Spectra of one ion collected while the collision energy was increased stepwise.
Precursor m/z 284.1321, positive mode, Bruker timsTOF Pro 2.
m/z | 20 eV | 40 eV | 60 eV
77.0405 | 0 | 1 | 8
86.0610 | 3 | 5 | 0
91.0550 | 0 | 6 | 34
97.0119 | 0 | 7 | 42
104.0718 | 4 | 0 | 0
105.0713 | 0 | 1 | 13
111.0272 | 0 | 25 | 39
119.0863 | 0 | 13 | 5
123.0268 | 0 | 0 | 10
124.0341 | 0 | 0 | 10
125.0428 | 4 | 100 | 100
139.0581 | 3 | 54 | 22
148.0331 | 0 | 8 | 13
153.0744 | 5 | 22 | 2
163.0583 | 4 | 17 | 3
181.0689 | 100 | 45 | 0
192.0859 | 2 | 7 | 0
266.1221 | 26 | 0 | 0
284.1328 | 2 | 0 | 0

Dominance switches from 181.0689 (C10H13OS+) to 125.0428 (C7H9S+) across the collision energy range.
Fragmented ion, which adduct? [M+H]+. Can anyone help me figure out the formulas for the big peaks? 266.1221 C14H20NO2S+; 181.0689 C10H13OS+; 163.0583 C10H11S+; 153.0744 C9H13S+; 148.0331 C9H8S+; 139.0581 C8H11S+; 125.0428 C7H9S+; 124.0341 C7H8S+. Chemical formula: C14H21NO3S. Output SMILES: C(CCc1cc(C)sc1C)C(=O)NCC(C)C(=O)O.
